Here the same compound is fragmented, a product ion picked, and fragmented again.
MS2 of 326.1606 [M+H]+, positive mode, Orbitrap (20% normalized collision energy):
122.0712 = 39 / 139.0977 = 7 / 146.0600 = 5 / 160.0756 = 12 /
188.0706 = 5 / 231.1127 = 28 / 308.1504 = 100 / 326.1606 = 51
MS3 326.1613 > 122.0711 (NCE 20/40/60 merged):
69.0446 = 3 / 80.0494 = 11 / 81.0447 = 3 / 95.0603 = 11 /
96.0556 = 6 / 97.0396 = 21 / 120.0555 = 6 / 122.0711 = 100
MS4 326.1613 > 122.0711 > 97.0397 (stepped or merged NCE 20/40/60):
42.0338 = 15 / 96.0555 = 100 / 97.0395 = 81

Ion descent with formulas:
C17H20N5O2+ -(C11H12N2O2)-> C6H8N3+
Write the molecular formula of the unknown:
C17H19N5O2
What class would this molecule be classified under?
N-alkylindoles
Q: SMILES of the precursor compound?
Cn1ccc2c(OCC(=O)NCCNc3ncccn3)cccc21
